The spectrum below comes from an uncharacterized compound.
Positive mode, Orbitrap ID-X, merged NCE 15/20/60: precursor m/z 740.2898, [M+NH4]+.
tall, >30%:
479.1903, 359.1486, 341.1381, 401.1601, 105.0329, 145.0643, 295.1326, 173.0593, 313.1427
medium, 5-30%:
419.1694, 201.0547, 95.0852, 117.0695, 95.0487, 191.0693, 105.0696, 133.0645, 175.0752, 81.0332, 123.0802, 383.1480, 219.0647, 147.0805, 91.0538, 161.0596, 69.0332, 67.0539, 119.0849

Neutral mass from [M+NH4]+: 740.2898 - 18.0338 = 722.2560 Da.
For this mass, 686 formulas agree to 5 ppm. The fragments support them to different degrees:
C37H45F3O7S2 +0.1 ppm, 100%
C39H43FO10S -0.2 ppm, 100%
C35H34N10O8 -0.2 ppm, 100%
C38H42O14 -2.1 ppm, 100%
Fragment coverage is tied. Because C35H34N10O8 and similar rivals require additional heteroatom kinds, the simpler C38H42O14 is chosen (-2.1 ppm; RDBE 18).
Main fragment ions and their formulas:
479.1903 C24H31O10+, loss of C14H15NO4
105.0329 C7H5O+, loss of C31H41NO13; benzoyl
95.0487 C6H7O+, loss of C32H39NO13
81.0332 C5H5O+, loss of C33H41NO13
69.0332 C4H5O+, loss of C34H41NO13
Portions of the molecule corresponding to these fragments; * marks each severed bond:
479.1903 *C1C(=C)C(*)C2C(OC(C)=O)C(C)(O)C(O)C2(OC(C)=O)C(=O)C(C)C2OC2C(C)(C)C(=O)C1O
Natural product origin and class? Terpenoids > Diterpenoids > Jatrophane diterpenoids
Give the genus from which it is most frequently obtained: Euphorbia
The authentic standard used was Kansuinine B, C38H42O14, SMILES C=C1C(OC(=O)c2ccccc2)C(O)C(=O)C(C)(C)C2OC2C(C)C(=O)C2(OC(C)=O)C(C1OC(=O)c1ccccc1)C(OC(C)=O)C(C)(O)C2O.
